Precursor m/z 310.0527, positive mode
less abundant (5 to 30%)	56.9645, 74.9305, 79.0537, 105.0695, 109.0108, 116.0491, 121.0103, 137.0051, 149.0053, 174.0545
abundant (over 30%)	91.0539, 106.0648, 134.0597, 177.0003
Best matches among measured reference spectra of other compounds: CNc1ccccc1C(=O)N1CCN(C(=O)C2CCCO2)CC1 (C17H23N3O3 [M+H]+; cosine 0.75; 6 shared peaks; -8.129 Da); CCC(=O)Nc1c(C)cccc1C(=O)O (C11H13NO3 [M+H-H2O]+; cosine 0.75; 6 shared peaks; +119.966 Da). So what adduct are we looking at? [M+H-H2O]+. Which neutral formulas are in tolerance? C12H14ClN5O2S (+1.0 ppm), C9H14F5NO4S (-1.2 ppm), C17H13NO4S (-1.7 ppm), C11H12F3NO7 (-1.8 ppm), C9H12ClF2N5O4 (+4.3 ppm); 39 CHNOPSFCl formulas within 5 ppm. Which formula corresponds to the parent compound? C17H13NO4S. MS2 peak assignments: 177.0003 C9H5O2S+; 174.0545 C10H8NO2+; 134.0597 C8H8NO+; 121.0103 C7H5S+; 116.0491 C8H6N+. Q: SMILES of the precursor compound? O=c1c(Sc2ccccc2C(=O)O)c(O)c2ccccc2n1C. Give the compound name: 2-[(1,2-Dihydro-4-hydroxy-1-methyl-2-oxo-3-quinolinyl)thio]benzoic acid. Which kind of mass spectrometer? Orbitrap ID-X. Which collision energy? NCE 60%.
